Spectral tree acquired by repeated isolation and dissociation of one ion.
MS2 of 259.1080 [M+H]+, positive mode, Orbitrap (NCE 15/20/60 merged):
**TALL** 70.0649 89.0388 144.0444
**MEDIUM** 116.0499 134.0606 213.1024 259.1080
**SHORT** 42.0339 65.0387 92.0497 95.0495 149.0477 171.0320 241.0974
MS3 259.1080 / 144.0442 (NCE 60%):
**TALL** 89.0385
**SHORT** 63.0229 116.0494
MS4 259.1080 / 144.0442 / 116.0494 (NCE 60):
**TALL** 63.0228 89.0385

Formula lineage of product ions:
C14H15N2O3+, minus C5H9NO2 gives C9H6NO+, minus CO gives C8H6N+
formula	C14H14N2O3
smiles	O=C(NC1(C(=O)O)CCC1)c1cc2ccccc2[nH]1
name	1-(1H-indole-2-amido)cyclobutane-1-carboxylic acid
